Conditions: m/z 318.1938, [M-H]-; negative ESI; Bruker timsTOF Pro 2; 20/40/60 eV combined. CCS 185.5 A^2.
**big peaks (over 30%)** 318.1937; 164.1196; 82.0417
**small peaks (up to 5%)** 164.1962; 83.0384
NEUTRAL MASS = 319.2008
FORMULA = C16H25N5O2
FRAGMENTS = 164.1196 C9H14N3-, 82.0417 C3H4N3-
SMILES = CN1CC(NC(=O)Nc2ccnn2C2CCCCC2)CCC1=O
